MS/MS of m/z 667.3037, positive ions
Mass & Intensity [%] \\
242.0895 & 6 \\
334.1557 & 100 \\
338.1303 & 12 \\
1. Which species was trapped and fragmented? [2M+H]+
2. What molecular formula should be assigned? C20H19N3O2
3. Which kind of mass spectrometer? Bruker timsTOF Pro 2
4. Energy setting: 20 eV
5. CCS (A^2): 258.2
